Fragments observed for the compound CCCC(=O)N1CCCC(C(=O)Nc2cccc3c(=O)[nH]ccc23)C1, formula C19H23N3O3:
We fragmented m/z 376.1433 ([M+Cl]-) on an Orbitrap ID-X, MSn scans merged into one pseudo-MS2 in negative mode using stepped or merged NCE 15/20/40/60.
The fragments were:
86.0606 (3), 112.0762 (6), 159.0557 (50), 171.0554 (3), 270.1245 (63), 340.1665 (100)
